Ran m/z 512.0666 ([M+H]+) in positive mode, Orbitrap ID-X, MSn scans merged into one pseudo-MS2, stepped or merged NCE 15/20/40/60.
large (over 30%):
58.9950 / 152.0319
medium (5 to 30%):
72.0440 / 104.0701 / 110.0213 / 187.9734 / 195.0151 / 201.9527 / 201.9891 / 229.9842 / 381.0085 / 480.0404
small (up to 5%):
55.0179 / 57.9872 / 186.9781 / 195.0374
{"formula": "C19H18ClF4N3O5S", "fragments": "480.0404 C18H15ClF4N3O4S+; 195.0374 C6H6F3N2O2+; 186.9781 C8H5ClFS+; 104.0701 C4H10NO2+; 72.0440 C3H6NO+; 58.9950 C2H3S+; 57.9872 C2H2S+; 55.0179 C3H3O+", "rdbe": "10", "groups": "ester, amide, methoxy, thioether, benzene ring, pyrimidine, trifluoromethyl", "smiles": "COC(=O)CCNC(=O)C(C)Sc1cc(-n2c(=O)cc(C(F)(F)F)n(C)c2=O)c(F)cc1Cl", "name": "Tiafenacil"}
